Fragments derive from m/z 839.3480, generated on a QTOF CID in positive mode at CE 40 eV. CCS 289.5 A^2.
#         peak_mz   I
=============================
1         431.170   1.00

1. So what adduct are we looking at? [2M+Na]+
2. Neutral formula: C22H24N4O4
